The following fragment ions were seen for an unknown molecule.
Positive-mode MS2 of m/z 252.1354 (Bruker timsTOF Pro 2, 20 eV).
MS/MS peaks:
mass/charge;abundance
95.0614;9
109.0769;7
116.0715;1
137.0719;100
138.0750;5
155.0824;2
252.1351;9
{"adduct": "[M+H]+", "formula": "C12H17N3O3", "smiles": "Cn1ccc(CCC(=O)N2CCCC2C(=O)O)n1", "name": "(2S)-1-[3-(1-methyl-1H-pyrazol-3-yl)propanoyl]pyrrolidine-2-carboxylic acid"}
